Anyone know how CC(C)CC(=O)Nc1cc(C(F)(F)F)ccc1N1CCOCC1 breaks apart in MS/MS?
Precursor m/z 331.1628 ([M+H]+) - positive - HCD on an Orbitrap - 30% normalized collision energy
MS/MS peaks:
mass/charge | Abundance | Ion
57.0696 | 1.00 | C4H9+
85.0645 | 0.98 | C5H9O+
98.0960 | 0.05 | 
222.1102 | 0.03 | 
247.1053 | 0.38 | C11H14F3N2O+
256.0819 | 0.04 | C12H11F3N2O+
313.1521 | 0.04 | C16H20F3N2O+
331.1629 | 0.30 | C16H22F3N2O2+
